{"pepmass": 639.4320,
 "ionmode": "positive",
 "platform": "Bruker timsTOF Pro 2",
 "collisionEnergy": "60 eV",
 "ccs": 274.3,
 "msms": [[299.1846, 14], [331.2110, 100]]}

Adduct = [2M+Na]+
Formula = C16H28N4O2
Fragments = 331.2110 C16H28N4NaO2+, 299.1846 C15H24N4NaO+
Smiles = CCC(C)(CNC(=O)c1nnn(CC2CCCC2)c1C)OC
